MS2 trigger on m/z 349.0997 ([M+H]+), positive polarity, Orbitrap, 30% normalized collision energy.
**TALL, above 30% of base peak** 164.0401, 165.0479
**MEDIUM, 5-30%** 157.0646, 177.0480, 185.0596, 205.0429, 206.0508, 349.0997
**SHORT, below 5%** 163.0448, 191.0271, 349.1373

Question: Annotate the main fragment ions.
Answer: 206.0508 C10H10N2OS+, 177.0480 C9H9N2S+, 165.0479 C8H9N2S+, 164.0401 C8H8N2S+, 157.0646 C11H9O+
Question: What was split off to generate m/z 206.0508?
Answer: C10H7O
Question: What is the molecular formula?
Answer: C20H16N2O2S
Question: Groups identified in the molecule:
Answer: amide, benzene ring, thiazole
Question: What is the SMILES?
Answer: Cc1ccc2nc(NC(=O)COc3cccc4ccccc34)sc2c1
Question: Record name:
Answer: N-(6-methyl-1,3-benzothiazol-2-yl)-2-(1-naphthyloxy)acetamide
